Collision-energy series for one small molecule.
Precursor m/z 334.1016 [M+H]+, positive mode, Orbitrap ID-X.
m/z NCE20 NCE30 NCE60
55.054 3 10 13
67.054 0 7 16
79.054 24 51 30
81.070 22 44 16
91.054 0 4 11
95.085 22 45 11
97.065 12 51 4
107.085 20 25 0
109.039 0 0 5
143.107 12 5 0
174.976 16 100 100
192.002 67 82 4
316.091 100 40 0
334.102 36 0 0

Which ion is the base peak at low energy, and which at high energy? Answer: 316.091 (C15H17ClF2NO2+) and 174.976 (C7H2ClF2O+), respectively.
{"formula": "C15H18ClF2NO3", "smiles": "O=C(NC(CCO)C1CCOCC1)c1cc(F)c(F)cc1Cl"}
